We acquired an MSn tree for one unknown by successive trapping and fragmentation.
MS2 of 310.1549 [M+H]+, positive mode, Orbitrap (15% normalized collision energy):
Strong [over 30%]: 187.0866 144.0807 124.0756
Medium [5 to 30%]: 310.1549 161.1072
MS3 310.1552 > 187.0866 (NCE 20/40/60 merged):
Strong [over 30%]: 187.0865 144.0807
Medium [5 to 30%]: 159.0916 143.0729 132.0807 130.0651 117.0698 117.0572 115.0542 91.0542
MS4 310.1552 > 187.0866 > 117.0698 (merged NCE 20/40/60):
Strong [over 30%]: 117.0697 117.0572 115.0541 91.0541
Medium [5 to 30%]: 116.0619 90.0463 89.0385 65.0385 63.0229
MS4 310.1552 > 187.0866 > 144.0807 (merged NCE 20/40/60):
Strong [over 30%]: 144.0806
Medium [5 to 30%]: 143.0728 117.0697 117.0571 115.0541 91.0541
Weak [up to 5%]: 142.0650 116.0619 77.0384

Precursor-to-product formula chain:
C18H20N3O2+ -(C7H9NO)-> C11H11N2O+ -(CHNO)-> C10H10N+
FORMULA	C18H19N3O2
SMILES	COc1ccccc1NC(=O)NCCc1c[nH]c2ccccc12
